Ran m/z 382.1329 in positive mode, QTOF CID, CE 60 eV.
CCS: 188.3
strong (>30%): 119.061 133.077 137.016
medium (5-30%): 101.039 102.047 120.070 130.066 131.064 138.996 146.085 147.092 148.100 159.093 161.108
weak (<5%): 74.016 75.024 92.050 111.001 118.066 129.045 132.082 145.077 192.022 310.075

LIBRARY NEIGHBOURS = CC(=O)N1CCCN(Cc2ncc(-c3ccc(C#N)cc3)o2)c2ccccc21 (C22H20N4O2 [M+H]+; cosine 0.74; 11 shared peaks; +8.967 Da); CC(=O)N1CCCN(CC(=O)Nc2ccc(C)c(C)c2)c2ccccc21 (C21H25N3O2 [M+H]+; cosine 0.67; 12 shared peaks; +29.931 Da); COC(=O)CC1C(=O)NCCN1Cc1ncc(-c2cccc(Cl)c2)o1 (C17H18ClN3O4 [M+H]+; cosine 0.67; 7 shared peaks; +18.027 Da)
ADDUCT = [M+H]+
CANDIDATE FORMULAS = C21H20ClN3O2 (+3.2 ppm), C12H25F2NO8S (-3.3 ppm), C14H17ClFN9O (+7.2 ppm), C16H23N5O2S2 (-9.7 ppm); 118 CHNOPSFCl formulas within 10 ppm
FORMULA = C21H20ClN3O2
SMILES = O=C(C)N1CCCN(Cc2ncc(-c3ccccc3Cl)o2)c2ccccc21
NAME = 1-(5-{[5-(2-chlorophenyl)-1,3-oxazol-2-yl]methyl}-2,3,4,5-tetrahydro-1H-1,5-benzodiazepin-1-yl)ethan-1-one
